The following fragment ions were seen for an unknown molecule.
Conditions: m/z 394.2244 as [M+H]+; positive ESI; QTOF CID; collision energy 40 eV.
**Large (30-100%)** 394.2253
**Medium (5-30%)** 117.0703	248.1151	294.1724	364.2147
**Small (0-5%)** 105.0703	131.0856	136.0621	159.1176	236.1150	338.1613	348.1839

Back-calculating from [M+H]+, 394.2244 - 1.0073 yields a neutral mass of 393.2171 Da.
Of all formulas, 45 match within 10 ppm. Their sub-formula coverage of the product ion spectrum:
C15H32F4N3O2P +0.8 ppm, 67%
C13H29FN9O2P +1.4 ppm, 88%
C22H27N5O2 +1.6 ppm, 96%
Most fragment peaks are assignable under C22H27N5O2, so it is kept (+1.6 ppm, RDBE 12).
Sub-formulas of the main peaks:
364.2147 C21H26N5O+, loss of formaldehyde (CH2O)
294.1724 C17H20N5+, loss of C5H8O2
248.1151 C11H14N5O2+, loss of C11H14
236.1150 C10H14N5O2+, loss of C12H14
117.0703 C9H9+, loss of C13H19N5O2
Here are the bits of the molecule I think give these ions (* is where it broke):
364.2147 *C1(Cn2cnc3c(N4CCc5ccccc5C(C)(C)C4)ncnc32)COC1
294.1724 *n1cnc2c(N3CCc4ccccc4C(C)(C)C3)ncnc21
236.1150 *N(*)c1ncnc2c1ncn2CC1(CO)COC1
117.0703 *c1ccccc1C(*)(C)C
Annotation: CC1(C)CN(c2ncnc3c2ncn3CC2(CO)COC2)CCc2ccccc21, C22H27N5O2
